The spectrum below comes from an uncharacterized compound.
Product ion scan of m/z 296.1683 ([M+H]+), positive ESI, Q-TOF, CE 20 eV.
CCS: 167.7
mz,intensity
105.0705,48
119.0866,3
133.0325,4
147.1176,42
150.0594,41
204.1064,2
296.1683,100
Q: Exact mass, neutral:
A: 295.1606
Q: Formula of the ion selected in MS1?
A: C16H26NO2S+
Q: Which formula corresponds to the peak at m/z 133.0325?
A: C5H9O2S+
Q: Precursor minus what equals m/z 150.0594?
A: C11H14
Q: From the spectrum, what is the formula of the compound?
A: C16H25NO2S
Q: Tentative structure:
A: Cc1ccccc1C(C)(C)CNC1CCCS(=O)(=O)C1
